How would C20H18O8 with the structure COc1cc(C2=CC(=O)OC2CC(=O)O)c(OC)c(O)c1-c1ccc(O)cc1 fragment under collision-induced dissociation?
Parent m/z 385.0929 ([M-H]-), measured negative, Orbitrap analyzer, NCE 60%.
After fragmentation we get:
{95.0135 7, 133.0293 6, 187.0395 5, 195.0807 22, 215.0342 26, 239.0702 100, 267.0649 34, 283.0600 3}
